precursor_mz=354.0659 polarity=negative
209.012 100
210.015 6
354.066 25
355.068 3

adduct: [M-H]-
candidate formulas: C12H17F3N3O2PS (+0.2 ppm), C13H17ClF3N3OS (-0.3 ppm), C17H6FN9 (+0.4 ppm), C18H14ClN3O3 (+2.3 ppm); 118 CHNOPSFCl formulas within 10 ppm
formula: C18H14ClN3O3
rdbe: 13
smiles: CNC(=O)c1ccc(Cl)cc1NC(=O)c1cc(-c2ccccc2)no1
name: N-[5-chloro-2-(methylcarbamoyl)phenyl]-3-phenyl-1,2-oxazole-5-carboxamide
instrument: Bruker timsTOF Pro 2
collision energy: 20 eV
ccs: 185.1
